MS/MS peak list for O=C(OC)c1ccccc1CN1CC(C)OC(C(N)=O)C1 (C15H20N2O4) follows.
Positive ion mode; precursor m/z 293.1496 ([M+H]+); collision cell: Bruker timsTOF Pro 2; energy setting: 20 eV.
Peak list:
mz 293.150 abund 1.00 = C15H21N2O4+
mz 261.124 abund 0.37 = C14H17N2O3+
mz 248.128 abund 0.05 = C14H18NO3+
mz 174.092 abund 0.14 = C11H12NO+
mz 149.060 abund 0.53 = C9H9O2+
mz 119.050 abund 0.02 = C8H7O+
Collision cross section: 167.3
